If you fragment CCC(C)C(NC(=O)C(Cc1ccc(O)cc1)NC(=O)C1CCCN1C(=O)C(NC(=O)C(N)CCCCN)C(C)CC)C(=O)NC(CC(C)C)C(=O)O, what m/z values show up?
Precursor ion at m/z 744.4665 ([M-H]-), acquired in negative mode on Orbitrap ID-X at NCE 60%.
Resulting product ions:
{"Mz": [113.0717,119.0499,129.1030,130.0871,153.0668,157.0532,162.0559,168.0902,169.0981,170.0933,199.1813,210.1612,212.1767,225.1605,240.1715,256.2026],
 "y": [65,58,5,100,9,5,5,14,5,11,28,5,8,8,17,16],
 "ann": ["C5H9N2O-","C8H7O-","C6H13N2O-","C6H12NO2-","C7H9N2O2-","C10H7NO-","C9H8NO2-","","C8H13N2O2-","","C11H23N2O-","C11H20N3O-","C11H22N3O-","C12H21N2O2-","C12H22N3O2-","C13H26N3O2-"]}
